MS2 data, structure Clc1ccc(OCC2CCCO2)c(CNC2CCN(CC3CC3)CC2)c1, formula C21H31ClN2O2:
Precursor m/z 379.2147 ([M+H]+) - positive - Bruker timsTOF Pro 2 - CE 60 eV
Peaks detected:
INTENSE, above 30% of base peak: 84.081, 115.055, 117.070, 125.016, 131.050, 138.128, 146.073 | MODERATE, 5-30%: 77.039, 91.054, 110.097, 139.032, 141.011, 145.065, 153.047, 155.026, 179.027
CCS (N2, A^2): 189.0
